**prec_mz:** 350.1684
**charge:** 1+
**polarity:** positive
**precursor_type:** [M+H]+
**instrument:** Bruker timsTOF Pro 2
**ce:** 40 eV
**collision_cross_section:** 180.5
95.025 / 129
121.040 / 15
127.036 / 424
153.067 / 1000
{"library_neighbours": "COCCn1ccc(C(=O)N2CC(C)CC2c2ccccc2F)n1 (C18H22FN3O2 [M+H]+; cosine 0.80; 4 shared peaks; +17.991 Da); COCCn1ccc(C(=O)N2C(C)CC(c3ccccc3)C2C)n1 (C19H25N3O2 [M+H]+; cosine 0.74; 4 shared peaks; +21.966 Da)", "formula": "C18H21F2N3O2", "precursor_ion": "C18H22F2N3O2+", "fragments": "153.067 C7H9N2O2+, 127.036 C7H5F2+", "rdbe": "9", "smiles": "COCCn1ccc(C(=O)NCC2(c3c(F)cccc3F)CCC2)n1", "name": "N-{[1-(2,6-difluorophenyl)cyclobutyl]methyl}-1-(2-methoxyethyl)-1H-pyrazole-3-carboxamide"}
